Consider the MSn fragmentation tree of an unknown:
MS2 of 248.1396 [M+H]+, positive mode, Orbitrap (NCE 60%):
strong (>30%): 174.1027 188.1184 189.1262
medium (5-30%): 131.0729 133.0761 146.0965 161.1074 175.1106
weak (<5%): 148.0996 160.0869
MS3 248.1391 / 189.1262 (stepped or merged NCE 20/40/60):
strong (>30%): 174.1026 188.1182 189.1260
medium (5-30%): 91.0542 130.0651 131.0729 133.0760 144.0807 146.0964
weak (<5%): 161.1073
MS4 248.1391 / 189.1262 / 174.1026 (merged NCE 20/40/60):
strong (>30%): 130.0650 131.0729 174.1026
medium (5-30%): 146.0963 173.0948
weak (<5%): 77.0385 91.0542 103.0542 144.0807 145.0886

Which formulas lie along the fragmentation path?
C13H18N3O2+, minus C2H3O2 gives C11H15N3+, minus CH3 gives C10H12N3+
FORMULA: C13H17N3O2
SMILES: Cc1nc2c(c(C)nn2C)c(C)c1CCC(=O)O
